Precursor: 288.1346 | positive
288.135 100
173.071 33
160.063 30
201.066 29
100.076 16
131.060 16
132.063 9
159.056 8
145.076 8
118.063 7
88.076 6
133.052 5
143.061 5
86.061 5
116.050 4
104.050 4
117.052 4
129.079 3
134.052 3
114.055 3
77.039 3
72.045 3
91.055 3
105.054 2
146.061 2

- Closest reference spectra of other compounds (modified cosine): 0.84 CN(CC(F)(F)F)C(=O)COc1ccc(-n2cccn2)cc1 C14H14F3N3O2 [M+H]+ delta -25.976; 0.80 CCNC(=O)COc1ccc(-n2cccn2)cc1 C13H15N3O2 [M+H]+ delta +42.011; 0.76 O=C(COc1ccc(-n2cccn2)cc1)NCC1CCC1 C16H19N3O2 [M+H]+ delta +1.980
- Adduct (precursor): [M+H]+
- Possible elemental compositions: C15H17N3O3 (+1.2 ppm), C12H18FN3O4 (-2.8 ppm), C9H22ClN3O5 (+8.8 ppm); 29 CHNOPSFCl formulas within 10 ppm
- Which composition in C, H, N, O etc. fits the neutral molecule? C15H17N3O3
- Hallmark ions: 100.076 = methylene-morpholinium
- Compute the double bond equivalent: 9
- Give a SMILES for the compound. n1(-c2ccc(OCC(=O)N3CCOCC3)cc2)cccn1
- What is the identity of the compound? 1-(morpholin-4-yl)-2-[4-(1H-pyrazol-1-yl)phenoxy]ethan-1-one
- MS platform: Bruker timsTOF Pro 2
- Which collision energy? 20/40/60 eV combined
- Collision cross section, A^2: 174.7
